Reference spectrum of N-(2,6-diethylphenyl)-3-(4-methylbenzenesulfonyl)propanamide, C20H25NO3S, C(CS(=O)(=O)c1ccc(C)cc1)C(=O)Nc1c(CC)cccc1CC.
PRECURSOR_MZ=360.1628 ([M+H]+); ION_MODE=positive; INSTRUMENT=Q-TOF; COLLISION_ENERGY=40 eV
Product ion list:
77.0392,43 [C6H5+];91.0547,31 [C7H7+];111.0268,99 [C6H7S+];122.0970,44 [C8H12N+];134.0973,23 [C9H12N+];139.0219,999 [C7H7OS+];148.1126,47 [C10H14N+];150.1283,87 [C10H16N+];157.0890,26 [C11H11N+];158.0966,30 [C11H12N+];162.1282,29 [C11H16N+];174.0919,24 [C11H12NO+];176.1074,62 [C11H14NO+];186.1283,73 [C13H16N+];204.1389,177 [C13H18NO+]
Ion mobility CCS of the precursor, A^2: 187.1
